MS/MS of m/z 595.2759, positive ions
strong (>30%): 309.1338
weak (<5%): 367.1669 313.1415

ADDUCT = [2M+Na]+
FORMULA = C15H18N4O2
INSTRUMENT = Bruker timsTOF Pro 2
COLLISION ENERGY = 20/40/60 eV combined
CCS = 237.2
